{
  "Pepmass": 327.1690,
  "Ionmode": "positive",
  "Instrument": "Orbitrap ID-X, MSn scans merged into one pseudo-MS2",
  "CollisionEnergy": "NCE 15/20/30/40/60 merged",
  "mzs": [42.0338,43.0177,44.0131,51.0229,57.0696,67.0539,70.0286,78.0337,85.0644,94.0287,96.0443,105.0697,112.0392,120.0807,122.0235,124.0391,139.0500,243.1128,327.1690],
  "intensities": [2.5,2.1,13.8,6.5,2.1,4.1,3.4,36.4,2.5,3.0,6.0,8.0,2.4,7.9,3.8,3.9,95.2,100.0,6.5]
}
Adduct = [M+H]+
Formula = C19H22N2O3
Smiles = CC(NC(=O)c1ccc(OC2CCOCC2)nc1)c1ccccc1
Name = 6-(oxan-4-yloxy)-N-(1-phenylethyl)pyridine-3-carboxamide
